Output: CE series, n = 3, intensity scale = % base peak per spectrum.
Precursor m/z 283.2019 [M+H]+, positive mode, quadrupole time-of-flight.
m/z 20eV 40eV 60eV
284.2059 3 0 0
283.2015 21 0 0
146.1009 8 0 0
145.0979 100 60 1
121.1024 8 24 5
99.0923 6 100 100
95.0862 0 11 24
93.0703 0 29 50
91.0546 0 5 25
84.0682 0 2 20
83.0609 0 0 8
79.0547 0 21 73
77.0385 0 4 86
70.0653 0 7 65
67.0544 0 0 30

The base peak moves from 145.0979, C6H13N2O2+, at the lowest energy to 99.0923, C5H11N2+, at the highest.
Q: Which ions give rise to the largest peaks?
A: 145.0979 C6H13N2O2+; 121.1024 C9H13+; 99.0923 C5H11N2+; 95.0862 C7H11+; 93.0703 C7H9+; 91.0546 C7H7+; 84.0682 C4H8N2+; 79.0547 C6H7+
Q: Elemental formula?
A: C15H26N2O3
Q: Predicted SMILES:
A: O=C(O)CN1CCN(C(=O)CCC2CCCCC2)CC1
